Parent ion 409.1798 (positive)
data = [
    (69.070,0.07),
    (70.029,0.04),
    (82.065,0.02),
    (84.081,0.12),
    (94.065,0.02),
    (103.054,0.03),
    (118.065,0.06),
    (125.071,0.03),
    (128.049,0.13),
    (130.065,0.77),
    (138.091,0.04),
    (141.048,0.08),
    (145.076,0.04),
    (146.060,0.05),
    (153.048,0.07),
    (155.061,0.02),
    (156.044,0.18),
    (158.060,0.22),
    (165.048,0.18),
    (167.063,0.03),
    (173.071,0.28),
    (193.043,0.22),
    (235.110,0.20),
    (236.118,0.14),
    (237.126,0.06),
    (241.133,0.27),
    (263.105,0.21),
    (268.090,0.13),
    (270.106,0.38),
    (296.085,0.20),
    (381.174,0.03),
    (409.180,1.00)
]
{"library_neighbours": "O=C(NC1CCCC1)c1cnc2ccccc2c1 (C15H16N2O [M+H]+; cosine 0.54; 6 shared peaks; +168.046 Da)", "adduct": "[M+H]+", "candidate_formulas": "C28H24O3 (-0.1 ppm), C10H24ClF3N10O2 (+0.2 ppm), C21H24N6OS (-1.7 ppm), C16H27F2N4O4P (-3.1 ppm), C13H31ClF2N6S2 (+4.2 ppm); 68 CHNOPSFCl formulas within 5 ppm", "formula": "C21H24N6OS", "groups": "amide; thioether; benzene ring; pyrimidine", "smiles": "Cc1cc(C)nc(SCc2c(C(=O)NC3CCCC3)nnn2-c2ccccc2)n1", "instrument": "Orbitrap ID-X", "collision_energy": "merged NCE 20/30/60"}
